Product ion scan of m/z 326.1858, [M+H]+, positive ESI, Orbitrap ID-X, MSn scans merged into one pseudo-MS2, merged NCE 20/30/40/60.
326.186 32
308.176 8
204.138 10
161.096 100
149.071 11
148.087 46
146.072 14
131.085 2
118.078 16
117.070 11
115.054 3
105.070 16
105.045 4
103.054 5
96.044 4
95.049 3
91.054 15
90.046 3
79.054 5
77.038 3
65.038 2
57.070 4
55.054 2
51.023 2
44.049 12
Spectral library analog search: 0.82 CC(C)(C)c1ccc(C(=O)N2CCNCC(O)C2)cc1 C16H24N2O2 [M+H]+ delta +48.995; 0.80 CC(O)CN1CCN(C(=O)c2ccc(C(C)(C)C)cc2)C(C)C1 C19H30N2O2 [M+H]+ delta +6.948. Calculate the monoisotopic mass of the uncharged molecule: 325.1790. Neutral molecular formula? C19H23N3O2. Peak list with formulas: 161.096 C11H13O+, 148.087 C8H10N3+, 118.078 C9H10+. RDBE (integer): 10.
